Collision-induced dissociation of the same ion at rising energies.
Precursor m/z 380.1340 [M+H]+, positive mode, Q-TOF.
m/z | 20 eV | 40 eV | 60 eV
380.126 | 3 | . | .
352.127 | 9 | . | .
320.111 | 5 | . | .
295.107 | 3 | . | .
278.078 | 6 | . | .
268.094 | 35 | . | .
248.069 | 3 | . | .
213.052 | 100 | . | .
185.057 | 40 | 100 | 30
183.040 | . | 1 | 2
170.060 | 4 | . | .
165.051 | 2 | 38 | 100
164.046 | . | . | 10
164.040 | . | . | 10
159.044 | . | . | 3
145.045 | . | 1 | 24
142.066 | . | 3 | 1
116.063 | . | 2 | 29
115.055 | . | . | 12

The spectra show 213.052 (C11H8F3O+) as the strongest signal at low energy, with 165.051 (C10H7F2+) taking its place at high energy.
Q: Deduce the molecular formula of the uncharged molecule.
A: C17H16F3N5O2
Q: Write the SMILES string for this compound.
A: NC(=O)c1cn(C2CN(C(=O)C3(c4cccc(C(F)(F)F)c4)CC3)C2)nn1
